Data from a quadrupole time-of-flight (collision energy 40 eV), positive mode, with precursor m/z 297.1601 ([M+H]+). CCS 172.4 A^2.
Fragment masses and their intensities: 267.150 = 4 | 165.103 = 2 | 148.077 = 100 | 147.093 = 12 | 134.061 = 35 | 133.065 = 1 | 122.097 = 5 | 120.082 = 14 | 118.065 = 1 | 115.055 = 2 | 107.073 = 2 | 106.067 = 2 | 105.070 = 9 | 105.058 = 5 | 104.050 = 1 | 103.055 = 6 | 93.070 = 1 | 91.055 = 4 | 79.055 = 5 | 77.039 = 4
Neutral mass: 296.1525. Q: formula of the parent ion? C18H21N2O2+. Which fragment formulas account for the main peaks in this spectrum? 148.077 C9H10NO+; 147.093 C9H11N2+; 134.061 C8H8NO+; 122.097 C8H12N+; 120.082 C8H10N+; 105.070 C8H9+; 105.058 C7H7N+; 103.055 C8H7+. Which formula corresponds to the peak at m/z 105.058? C7H7N+. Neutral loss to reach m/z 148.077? C9H11NO. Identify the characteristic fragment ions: 77.039 = phenyl. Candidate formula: C18H20N2O2. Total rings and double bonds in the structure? 10. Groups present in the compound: amide, aniline nitrogen, benzene ring. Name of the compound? 4-(dimethylamino)-N-(3-phenyloxetan-3-yl)benzamide. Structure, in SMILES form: c1cc(C(=O)NC2(c3ccccc3)COC2)ccc1N(C)C.
